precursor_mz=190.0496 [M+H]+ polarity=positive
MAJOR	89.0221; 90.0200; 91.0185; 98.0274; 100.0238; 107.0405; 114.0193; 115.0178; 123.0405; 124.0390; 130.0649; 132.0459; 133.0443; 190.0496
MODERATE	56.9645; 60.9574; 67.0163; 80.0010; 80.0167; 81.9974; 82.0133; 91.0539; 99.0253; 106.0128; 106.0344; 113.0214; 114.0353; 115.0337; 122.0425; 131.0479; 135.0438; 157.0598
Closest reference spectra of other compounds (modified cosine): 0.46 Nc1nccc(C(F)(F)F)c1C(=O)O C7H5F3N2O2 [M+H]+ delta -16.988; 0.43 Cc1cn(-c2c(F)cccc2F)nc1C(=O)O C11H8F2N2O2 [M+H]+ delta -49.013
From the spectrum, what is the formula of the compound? C10H7NO3
Determine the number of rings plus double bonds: 8
Substructures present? carboxylic acid; benzene ring
Translate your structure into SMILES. o1cncc1-c1cccc(C(=O)O)c1
Name: 3-(1,3-oxazol-5-yl)benzoic Acid
Instrument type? Orbitrap ID-X
CE: NCE 20/30/60 merged
